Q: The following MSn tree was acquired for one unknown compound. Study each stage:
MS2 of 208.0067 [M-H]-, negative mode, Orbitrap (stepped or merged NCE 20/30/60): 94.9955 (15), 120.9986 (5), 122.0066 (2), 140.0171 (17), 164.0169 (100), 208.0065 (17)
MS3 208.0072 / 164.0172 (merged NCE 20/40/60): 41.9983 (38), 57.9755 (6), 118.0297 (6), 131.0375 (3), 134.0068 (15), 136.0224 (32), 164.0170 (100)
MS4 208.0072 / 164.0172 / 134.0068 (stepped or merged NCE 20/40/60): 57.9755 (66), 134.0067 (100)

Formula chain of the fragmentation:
C9H6NO3S-, minus CO2 gives C8H6NOS-, minus CH2O gives C7H4NS-
formula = C9H7NO3S
smiles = c1cc2c(cc1C(=O)O)NC(=O)CS2
